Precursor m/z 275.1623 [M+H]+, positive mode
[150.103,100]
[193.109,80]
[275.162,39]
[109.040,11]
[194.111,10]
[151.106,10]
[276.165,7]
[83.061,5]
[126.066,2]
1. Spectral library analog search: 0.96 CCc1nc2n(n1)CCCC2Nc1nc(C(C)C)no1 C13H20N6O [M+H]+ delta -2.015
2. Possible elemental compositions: C13H18N6O (+3.0 ppm), C11H23N4O2P (-3.1 ppm), C12H23ClN4O (-3.7 ppm), C13H26N2S2 (+4.7 ppm), C17H22O3 (-6.8 ppm); 14 CHNOPSFCl formulas within 10 ppm
3. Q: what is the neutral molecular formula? C13H18N6O
4. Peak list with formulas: 150.103 C8H12N3+, 109.040 C5H5N2O+, 83.061 C4H7N2+
5. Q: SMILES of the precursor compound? CCc1nc2n(n1)CCCC2Nc1nc(C2CC2)no1
6. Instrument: Bruker timsTOF Pro 2
7. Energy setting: 20 eV
8. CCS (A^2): 163.7
